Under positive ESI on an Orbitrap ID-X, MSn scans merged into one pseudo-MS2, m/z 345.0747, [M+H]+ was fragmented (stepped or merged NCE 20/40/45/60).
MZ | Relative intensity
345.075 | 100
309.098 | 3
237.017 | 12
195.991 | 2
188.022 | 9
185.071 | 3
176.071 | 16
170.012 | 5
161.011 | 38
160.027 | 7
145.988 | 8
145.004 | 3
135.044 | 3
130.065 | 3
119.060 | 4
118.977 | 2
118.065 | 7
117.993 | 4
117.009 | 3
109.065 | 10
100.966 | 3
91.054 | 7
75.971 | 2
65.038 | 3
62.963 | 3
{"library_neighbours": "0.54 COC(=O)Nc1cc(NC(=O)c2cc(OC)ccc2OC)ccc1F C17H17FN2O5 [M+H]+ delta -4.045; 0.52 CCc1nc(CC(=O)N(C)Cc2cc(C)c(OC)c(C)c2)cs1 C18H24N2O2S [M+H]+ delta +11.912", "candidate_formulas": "C16H13ClN4O3 (-0.6 ppm), C16H12F4O4 (+0.7 ppm), C9H18ClF4N2O3P (-1.6 ppm), C13H13F5O5 (-2.6 ppm), C13H14ClFN4O4 (-3.9 ppm); 55 CHNOPSFCl formulas within 5 ppm", "formula": "C16H13ClN4O3", "precursor_ion": "C16H14ClN4O3+", "smiles": "COc1cnn(-c2cc(Oc3ccc(C)cc3)ncn2)c(=O)c1Cl"}
